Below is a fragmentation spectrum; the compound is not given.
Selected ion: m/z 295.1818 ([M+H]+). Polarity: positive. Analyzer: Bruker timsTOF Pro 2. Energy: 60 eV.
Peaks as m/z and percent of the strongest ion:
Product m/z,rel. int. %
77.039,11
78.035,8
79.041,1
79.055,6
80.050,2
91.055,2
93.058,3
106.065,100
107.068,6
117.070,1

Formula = C19H22N2O
Smiles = C1C(Cc2ccccc2)CCN1C(=O)CCc1ccncc1
Name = 1-(3-benzylpyrrolidin-1-yl)-3-(pyridin-4-yl)propan-1-one
